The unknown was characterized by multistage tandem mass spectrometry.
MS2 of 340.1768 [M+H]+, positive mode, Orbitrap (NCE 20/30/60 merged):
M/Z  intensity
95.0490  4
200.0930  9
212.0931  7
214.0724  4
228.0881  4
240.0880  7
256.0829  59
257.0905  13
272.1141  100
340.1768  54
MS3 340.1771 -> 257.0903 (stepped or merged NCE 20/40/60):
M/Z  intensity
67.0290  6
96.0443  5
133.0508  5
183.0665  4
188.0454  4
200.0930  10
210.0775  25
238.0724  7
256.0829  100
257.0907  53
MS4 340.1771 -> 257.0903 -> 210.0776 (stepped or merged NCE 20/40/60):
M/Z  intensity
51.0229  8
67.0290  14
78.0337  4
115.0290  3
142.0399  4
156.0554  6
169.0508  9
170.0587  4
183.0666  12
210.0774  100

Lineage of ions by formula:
C18H22N5O2+ -(C6H11)-> C12H11N5O2+ -(CH3O2)-> C11H8N5+
formula	C18H21N5O2
smiles	COc1ccc(Nc2ncnc3c2ncn3C)cc1OC1CCCC1
name	N-[3-(cyclopentyloxy)-4-methoxyphenyl]-9-methyl-9H-purin-6-amine
